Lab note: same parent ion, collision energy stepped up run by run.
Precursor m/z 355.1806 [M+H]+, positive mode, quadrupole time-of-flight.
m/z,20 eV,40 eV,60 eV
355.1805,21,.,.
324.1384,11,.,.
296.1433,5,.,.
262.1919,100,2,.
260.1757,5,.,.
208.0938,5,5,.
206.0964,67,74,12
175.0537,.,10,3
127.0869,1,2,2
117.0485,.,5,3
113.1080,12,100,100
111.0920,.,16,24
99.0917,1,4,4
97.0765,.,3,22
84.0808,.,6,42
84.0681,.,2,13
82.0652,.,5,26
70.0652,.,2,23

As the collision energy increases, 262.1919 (C15H24N3O+) gives way to 113.1080 (C6H13N2+) as the dominant ion.
{"fragments": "324.1384 C15H22N3O3S+; 262.1919 C15H24N3O+; 113.1080 C6H13N2+; 111.0920 C6H11N2+; 97.0765 C5H9N2+; 84.0808 C5H10N+; 84.0681 C4H8N2+; 82.0652 C5H8N+", "formula": "C16H26N4O3S", "smiles": "C(C)c1ccc(NC(=O)C(C)N2CCN(S(=O)(=O)NC)CC2)cc1"}
